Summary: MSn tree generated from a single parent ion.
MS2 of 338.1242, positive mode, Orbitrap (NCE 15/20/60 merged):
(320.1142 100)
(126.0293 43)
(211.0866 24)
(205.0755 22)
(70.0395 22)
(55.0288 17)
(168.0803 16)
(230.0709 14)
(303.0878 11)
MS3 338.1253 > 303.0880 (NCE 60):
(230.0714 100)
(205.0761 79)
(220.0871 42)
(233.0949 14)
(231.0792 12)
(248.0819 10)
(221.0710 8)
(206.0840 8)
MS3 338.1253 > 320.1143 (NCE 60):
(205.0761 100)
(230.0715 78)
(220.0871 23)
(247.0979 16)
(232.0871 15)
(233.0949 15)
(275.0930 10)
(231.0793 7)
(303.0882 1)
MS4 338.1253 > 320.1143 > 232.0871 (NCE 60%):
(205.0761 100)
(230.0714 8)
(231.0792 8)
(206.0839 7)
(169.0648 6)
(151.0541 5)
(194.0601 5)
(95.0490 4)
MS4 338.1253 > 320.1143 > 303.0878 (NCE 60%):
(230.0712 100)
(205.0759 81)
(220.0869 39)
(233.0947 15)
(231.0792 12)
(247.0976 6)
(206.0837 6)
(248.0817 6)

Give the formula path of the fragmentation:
C17H16N5O3+ -(H5NO)-> C17H11N4O2+
C17H16N5O3+ -(H2O)-> C17H14N5O2+ -(H3N)-> C17H11N4O2+
Q: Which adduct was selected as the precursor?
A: [M+H]+
Q: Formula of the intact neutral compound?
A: C17H15N5O3
Q: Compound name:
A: 5-amino-2,6-dioxo-N-[2-(phenylamino)phenyl]-1,2,3,6-tetrahydropyrimidine-4-carboxamide
Q: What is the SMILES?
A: Nc1c(C(=O)Nc2ccccc2Nc2ccccc2)[nH]c(=O)[nH]c1=O
